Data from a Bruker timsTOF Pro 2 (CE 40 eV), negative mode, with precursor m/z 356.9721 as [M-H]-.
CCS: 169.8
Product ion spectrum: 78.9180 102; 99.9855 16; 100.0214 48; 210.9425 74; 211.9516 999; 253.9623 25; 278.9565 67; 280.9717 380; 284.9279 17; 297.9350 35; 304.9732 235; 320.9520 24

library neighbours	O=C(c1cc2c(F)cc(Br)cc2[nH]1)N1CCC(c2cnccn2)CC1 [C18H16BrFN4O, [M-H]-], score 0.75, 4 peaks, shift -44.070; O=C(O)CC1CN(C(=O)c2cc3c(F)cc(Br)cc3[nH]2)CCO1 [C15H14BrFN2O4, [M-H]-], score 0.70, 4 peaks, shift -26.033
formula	C13H12BrFN2O2S
fragments	280.9717 C11H7BrFN2O-, 278.9565 C11H5BrFN2O-, 211.9516 C8H4BrFN-, 78.9180 Br-
groups	amide, benzene ring, indole, aryl fluoride, aryl bromide
smiles	O=C(c1cc2c(F)cc(Br)cc2[nH]1)N1CCS(=O)CC1
name	4-(6-bromo-4-fluoro-1H-indole-2-carbonyl)-1lambda4-thiomorpholin-1-one
